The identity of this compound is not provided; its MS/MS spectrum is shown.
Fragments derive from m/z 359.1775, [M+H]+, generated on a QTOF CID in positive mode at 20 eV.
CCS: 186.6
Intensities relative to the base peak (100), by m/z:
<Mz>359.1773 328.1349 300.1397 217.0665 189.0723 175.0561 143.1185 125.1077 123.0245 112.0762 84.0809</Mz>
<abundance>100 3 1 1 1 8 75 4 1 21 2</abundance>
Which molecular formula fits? C20H23FN2O3. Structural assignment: CNC(=O)C1CCN(C(=O)CCc2ccc(-c3ccccc3F)o2)CC1.
